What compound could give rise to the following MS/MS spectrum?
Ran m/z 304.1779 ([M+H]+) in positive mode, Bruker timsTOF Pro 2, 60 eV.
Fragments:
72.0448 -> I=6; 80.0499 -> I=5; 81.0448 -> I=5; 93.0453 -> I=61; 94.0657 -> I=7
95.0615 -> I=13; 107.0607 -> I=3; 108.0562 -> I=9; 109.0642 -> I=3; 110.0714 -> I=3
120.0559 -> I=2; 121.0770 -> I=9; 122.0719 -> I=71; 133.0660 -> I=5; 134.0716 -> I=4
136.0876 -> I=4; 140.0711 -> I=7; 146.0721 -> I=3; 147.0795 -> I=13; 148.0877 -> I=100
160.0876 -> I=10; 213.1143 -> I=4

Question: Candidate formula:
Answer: C15H21N5O2
Question: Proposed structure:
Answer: Cc1cnc(N2CC(N3CC(C(=O)N(C)C)CC3=O)C2)nc1
